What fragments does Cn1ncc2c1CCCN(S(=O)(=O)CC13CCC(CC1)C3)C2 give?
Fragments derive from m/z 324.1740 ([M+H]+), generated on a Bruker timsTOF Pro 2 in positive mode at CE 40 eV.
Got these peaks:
67.055 7
81.070 12
93.058 5
96.081 4
107.061 3
109.102 100
119.061 6
121.077 11
122.077 24
123.092 27
133.077 7
135.093 8
136.088 41
150.104 54
151.111 40
152.118 11
198.070 3
217.171 9
260.212 17
324.175 96
